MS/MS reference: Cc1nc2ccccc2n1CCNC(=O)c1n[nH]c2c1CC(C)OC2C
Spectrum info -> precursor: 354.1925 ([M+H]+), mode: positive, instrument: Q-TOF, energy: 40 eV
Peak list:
133.076[14%], 134.072[14%], 135.056[11%], 178.098[80%], 179.082[30%], 222.124[100%]
